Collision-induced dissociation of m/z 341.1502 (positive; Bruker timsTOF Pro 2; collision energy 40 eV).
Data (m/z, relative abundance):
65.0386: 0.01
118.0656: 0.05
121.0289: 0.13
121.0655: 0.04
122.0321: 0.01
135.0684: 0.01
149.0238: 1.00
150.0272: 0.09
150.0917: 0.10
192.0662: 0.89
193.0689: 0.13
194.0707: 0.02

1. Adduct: [M+H]+
2. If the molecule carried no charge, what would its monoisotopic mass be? 340.1423
3. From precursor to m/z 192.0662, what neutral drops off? C9H11NO
4. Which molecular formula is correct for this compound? C19H20N2O4
5. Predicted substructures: carboxylic acid, amide, methoxy, secondary amine, benzene ring, piperazine
6. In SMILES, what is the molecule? COc1ccccc1C1CNCCN1C(=O)c1cccc(C(=O)O)c1
